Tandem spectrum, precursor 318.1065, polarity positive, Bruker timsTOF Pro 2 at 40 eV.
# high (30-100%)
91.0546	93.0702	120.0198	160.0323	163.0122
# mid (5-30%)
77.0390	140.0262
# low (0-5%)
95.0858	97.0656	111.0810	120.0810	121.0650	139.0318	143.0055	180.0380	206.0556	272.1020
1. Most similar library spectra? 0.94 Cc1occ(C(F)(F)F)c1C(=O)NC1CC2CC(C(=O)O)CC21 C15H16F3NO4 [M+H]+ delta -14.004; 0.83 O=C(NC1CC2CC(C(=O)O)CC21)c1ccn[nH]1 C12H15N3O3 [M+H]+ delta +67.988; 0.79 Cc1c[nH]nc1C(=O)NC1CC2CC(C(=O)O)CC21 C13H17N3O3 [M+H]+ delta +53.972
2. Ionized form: [M+H]+
3. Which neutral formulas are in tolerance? C13H14F3N3O3 (+1.6 ppm), C11H19F3NO4P (-3.6 ppm), C12H20N3O3PS (+9.2 ppm); 53 CHNOPSFCl formulas within 10 ppm
4. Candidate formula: C13H14F3N3O3
5. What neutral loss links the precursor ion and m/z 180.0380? C8H10O2
6. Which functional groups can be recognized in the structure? carboxylic acid; amide; pyrazole; trifluoromethyl
7. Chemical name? rac-(1R,5R,6S)-6-[4-(trifluoromethyl)-1H-pyrazole-5-amido]bicyclo[3.2.0]heptane-3-carboxylic acid
8. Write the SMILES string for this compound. O=C(O)C1CC2CC(NC(=O)c3[nH]ncc3C(F)(F)F)C2C1
